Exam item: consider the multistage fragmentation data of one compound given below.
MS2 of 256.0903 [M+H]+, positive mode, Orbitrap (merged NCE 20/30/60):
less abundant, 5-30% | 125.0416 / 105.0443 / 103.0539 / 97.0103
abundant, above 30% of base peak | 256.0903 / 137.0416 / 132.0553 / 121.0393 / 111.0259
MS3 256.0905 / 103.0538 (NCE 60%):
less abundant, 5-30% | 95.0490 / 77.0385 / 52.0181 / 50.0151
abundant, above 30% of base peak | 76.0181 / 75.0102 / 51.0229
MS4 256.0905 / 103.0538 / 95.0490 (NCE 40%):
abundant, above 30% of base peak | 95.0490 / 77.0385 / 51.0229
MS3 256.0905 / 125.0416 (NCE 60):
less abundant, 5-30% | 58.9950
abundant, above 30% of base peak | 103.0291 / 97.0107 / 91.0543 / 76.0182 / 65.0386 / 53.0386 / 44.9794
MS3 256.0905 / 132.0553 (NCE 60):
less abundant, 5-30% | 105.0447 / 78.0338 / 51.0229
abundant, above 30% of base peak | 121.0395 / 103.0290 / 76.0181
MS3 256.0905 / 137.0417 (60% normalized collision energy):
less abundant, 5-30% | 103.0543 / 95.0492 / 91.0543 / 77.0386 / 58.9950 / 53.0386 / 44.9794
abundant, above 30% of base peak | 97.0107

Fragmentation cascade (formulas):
C14H14N3S+, minus C7H5N3 gives C7H9S+
C14H14N3S+, minus C7H8S gives C7H6N3+
C14H14N3S+, minus C6H5N3 gives C8H9S+
1. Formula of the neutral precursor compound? C14H13N3S
2. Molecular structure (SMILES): CC1c2ccsc2CCN1c1ccc(C#N)cn1
